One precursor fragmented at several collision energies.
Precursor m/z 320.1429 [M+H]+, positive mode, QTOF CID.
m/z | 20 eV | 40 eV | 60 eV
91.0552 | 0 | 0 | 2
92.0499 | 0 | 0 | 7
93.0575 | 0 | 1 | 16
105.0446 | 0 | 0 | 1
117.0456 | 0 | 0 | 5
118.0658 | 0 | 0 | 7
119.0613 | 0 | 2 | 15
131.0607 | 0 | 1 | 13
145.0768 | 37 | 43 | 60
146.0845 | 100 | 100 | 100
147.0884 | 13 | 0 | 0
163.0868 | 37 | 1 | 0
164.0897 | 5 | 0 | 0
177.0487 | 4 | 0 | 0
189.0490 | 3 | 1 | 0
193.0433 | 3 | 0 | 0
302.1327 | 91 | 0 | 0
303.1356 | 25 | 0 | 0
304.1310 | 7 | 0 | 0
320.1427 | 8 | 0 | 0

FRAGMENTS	302.1327 C16H20N3OS+, 146.0845 C9H10N2+, 145.0768 C9H9N2+, 131.0607 C8H7N2+, 119.0613 C7H7N2+, 93.0575 C6H7N+
FORMULA	C16H21N3O2S
SMILES	c1ccc(C)n2cc(CS(=O)CC(=O)N(CC)C3CC3)nc12
